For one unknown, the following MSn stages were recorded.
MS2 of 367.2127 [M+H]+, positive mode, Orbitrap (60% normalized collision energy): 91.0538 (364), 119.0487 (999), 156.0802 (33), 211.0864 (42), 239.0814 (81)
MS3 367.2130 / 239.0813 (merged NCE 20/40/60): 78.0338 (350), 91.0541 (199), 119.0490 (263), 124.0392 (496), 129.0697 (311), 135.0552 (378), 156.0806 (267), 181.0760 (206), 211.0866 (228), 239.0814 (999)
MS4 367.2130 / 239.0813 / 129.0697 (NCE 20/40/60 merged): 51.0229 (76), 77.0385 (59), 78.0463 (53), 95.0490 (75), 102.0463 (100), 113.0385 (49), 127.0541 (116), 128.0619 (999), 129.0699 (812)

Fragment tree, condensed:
C21H27N4O2+, minus C7H16N2 gives C14H11N2O2+
formula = C21H26N4O2
smiles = CCNC(=O)c1ccc(NCc2cccc(C(=O)N3CCCCC3)c2)nc1
